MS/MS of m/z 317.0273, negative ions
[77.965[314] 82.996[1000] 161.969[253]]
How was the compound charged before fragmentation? [M-H]-. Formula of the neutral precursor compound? C11H14N2O5S2. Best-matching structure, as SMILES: O=C(CNS(=O)(=O)c1cccs1)NC1CC(C(=O)O)C1. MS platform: Bruker timsTOF Pro 2. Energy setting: 60 eV. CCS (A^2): 171.1.
